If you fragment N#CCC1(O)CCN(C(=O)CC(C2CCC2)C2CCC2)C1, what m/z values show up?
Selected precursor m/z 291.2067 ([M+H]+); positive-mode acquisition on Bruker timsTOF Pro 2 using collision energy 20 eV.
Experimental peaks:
MZ=291.207 i=100.0 assignment=C17H27N2O2+
MZ=169.098 i=8.3 assignment=C8H13N2O2+
MZ=153.066 i=19.5 assignment=C7H9N2O2+
MZ=127.087 i=17.9 assignment=C6H11N2O+
MZ=125.035 i=2.4 assignment=C5H5N2O2+
MZ=123.117 i=36.0 assignment=C9H15+
MZ=109.076 i=5.0 assignment=C6H9N2+
MZ=95.086 i=2.8 assignment=C7H11+
MZ=81.070 i=13.9 assignment=C6H9+
MZ=67.054 i=6.3 assignment=C5H7+
